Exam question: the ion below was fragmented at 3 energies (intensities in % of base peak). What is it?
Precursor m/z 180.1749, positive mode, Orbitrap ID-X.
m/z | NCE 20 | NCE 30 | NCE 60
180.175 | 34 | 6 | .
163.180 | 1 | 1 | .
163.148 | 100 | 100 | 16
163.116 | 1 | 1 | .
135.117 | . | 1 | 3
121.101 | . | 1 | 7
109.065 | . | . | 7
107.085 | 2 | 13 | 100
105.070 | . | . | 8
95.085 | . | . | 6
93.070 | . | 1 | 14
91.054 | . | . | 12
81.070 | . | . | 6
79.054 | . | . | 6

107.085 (C8H11+) becomes the base peak at high energy, while 163.148 (C12H19+) holds that role at low energy.
Q: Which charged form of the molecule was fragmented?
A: [M+H]+
Q: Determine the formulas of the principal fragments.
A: 163.148 C12H19+; 107.085 C8H11+; 93.070 C7H9+; 91.054 C7H7+
Q: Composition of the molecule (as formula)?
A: C12H21N
Q: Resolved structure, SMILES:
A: NC12CC3CC(C)(CC(C)(C3)C1)C2
Q: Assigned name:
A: Memantine
